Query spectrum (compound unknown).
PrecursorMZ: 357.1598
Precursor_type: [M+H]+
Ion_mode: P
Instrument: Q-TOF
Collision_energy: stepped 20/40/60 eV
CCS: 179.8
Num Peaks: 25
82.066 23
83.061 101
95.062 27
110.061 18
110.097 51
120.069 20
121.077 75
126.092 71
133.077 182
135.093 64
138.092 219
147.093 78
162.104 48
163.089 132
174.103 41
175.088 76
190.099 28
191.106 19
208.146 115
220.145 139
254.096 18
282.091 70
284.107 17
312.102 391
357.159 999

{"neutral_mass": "356.1518", "precursor_ion": "C15H25N4O4S+", "fragments": "312.102 C13H18N3O4S+, 220.145 C12H18N3O+, 163.089 C6H15N2OS+, 138.092 C8H12NO+, 133.077 C8H9N2+", "neutral_losses": "C2H7N (dimethylamine or ethylamine) to 312.102", "formula": "C15H24N4O4S", "rdbe": "6", "groups": "lactam, sulfonamide, imidazole", "smiles": "CCN1C(=O)CCC(CNS(=O)(=O)C2COC2)C1c1nccn1C"}
